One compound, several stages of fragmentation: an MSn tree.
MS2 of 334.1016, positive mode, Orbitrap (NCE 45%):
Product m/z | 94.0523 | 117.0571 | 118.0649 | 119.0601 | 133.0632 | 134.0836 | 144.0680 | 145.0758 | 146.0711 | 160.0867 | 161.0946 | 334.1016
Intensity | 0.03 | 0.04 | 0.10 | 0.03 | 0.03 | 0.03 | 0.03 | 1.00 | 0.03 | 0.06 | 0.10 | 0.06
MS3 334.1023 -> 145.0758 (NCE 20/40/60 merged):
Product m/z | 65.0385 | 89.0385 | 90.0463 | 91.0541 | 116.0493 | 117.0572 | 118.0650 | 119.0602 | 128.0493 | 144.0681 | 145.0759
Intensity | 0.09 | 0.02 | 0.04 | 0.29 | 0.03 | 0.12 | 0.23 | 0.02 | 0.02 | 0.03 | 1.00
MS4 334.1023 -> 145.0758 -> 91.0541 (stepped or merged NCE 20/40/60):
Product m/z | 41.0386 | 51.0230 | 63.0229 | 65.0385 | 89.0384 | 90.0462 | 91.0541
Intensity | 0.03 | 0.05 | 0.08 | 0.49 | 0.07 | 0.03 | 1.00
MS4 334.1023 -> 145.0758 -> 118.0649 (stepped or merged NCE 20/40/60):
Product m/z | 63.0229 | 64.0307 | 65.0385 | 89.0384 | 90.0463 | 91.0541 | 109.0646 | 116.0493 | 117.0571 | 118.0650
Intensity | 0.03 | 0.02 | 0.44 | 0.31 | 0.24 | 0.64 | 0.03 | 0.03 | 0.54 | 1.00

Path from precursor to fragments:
C16H17FN3O2S+ -(C7H8FNO2S)-> C9H9N2+ -(C2H2N2)-> C7H7+
C16H17FN3O2S+ -(C7H8FNO2S)-> C9H9N2+ -(CHN)-> C8H8N+
Adduct: [M+H]+
Formula: C16H16FN3O2S
Smiles: Cc1cc(S(=O)(=O)N2C3CCC2c2cncnc2C3)ccc1F
